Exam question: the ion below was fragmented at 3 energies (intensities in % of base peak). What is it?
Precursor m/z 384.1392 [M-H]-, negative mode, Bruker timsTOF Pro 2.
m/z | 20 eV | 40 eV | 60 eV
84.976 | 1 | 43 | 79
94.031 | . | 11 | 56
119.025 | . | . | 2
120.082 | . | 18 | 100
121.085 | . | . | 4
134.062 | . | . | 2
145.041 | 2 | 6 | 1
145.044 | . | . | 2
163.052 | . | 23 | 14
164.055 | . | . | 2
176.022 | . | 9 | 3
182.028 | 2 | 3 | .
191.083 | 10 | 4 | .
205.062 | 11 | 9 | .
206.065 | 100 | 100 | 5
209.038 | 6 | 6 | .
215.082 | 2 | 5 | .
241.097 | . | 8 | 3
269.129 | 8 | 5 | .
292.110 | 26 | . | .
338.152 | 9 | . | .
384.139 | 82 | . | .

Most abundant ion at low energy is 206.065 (C11H12NOS-); at high energy it is 120.082 (C8H10N-).
Q: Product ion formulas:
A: 292.110 C17H14N3O2-, 206.065 C11H12NOS-, 205.062 C10H9N2O3-, 163.052 C8H7N2O2-, 120.082 C8H10N-, 94.031 C5H4NO-, 84.976 C3HOS-
Q: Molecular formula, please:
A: C20H23N3O3S
Q: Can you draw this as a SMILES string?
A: CCOc1ncccc1C(=O)N1CSCC1C(=O)Nc1ccc(C)c(C)c1
